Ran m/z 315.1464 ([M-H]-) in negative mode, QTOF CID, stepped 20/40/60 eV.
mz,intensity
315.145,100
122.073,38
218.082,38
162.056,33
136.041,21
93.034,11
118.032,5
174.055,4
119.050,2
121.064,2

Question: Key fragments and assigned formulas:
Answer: 218.082 C12H12NO3-, 162.056 C9H8NO2-, 122.073 C6H8N3-
Question: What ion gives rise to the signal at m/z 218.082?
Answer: C12H12NO3-
Question: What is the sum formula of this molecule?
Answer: C16H20N4O3
Question: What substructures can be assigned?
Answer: amide; methoxy; benzene ring
Question: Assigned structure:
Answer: COc1ccccc1C(=O)NCC1CCC(c2nc(C)n[nH]2)O1
